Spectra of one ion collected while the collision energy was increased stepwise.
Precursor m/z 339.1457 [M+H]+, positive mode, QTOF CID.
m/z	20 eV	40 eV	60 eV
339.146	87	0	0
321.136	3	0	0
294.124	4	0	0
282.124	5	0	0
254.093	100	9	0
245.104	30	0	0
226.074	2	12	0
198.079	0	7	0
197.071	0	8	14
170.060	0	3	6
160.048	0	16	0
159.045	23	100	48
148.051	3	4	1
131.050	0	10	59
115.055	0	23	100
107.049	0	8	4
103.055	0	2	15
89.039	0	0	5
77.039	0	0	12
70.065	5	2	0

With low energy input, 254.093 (C14H12N3O2+) is the prominent product ion; with high energy input, 115.055 (C9H7+) is.
Fragments	254.093 C14H12N3O2+; 245.104 C12H13N4O2+; 226.074 C13H10N2O2+; 159.045 C10H7O2+; 131.050 C9H7O+; 115.055 C9H7+; 103.055 C8H7+; 77.039 C6H5+
Formula	C18H18N4O3
Smiles	O=C(Cn1cc(NC(=O)C2=Cc3ccccc3OC2)cn1)NC1CC1
